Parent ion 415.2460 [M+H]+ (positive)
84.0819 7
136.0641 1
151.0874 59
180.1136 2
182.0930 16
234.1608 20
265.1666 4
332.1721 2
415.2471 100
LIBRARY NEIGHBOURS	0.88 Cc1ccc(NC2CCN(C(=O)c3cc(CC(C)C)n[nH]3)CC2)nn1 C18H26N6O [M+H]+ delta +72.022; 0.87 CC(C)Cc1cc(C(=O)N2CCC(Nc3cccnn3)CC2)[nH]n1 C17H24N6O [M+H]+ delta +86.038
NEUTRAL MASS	414.2379
FORMULA	C21H30N6O3
DIAGNOSTIC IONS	84.0819 = tetrahydropyridinium (piperidine type)
SMILES	CC(C)(C)c1cc(C(=O)N2CCCC(n3ncc(N4CCC(O)C4)cc3=O)C2)[nH]n1
INSTRUMENT	Bruker timsTOF Pro 2
COLLISION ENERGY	20/40/60 eV combined
CCS	210.1
